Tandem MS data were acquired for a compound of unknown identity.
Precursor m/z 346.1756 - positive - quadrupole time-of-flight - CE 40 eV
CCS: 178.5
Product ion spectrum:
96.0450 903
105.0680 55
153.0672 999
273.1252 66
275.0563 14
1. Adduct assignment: [M+H]+
2. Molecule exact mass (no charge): 345.1689
3. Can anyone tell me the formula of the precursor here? C18H24N3O4+
4. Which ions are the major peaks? 153.0672 C7H9N2O2+, 105.0680 C8H9+, 96.0450 C5H6NO+
5. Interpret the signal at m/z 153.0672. C7H9N2O2+
6. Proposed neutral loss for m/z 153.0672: C11H15NO2
7. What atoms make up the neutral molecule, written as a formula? C18H23N3O4
8. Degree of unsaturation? 9
9. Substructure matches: methoxy, tertiary amine, benzene ring, morpholine, pyrimidine
10. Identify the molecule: 5-{[2-(3-methoxyphenyl)morpholin-4-yl]methyl}-1,3-dimethyl-1,2,3,4-tetrahydropyrimidine-2,4-dione
11. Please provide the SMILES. COc1cccc(C2CN(Cc3cn(C)c(=O)n(C)c3=O)CCO2)c1
